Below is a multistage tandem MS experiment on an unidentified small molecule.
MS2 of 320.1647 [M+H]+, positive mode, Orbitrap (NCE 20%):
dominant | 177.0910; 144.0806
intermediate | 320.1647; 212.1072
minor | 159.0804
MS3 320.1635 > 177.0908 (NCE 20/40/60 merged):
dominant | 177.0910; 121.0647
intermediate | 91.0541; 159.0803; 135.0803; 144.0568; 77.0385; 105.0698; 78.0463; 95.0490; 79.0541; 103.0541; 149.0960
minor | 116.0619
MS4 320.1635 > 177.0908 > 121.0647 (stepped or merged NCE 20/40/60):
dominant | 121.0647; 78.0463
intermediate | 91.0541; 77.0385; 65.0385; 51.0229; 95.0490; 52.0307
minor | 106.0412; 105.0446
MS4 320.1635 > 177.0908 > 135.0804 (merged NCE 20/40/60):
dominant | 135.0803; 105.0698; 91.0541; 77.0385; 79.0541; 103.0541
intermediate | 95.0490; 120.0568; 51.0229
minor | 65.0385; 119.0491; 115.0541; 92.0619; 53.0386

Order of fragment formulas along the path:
C21H22NO2+ -(C10H9N)-> C11H13O2+ -(C3H4O)-> C8H9O+
C21H22NO2+ -(C10H9N)-> C11H13O2+ -(C2H2O)-> C9H11O+
{"formula": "C21H21NO2", "smiles": "COc1ccc(CCCC(=O)Nc2ccc3ccccc3c2)cc1"}
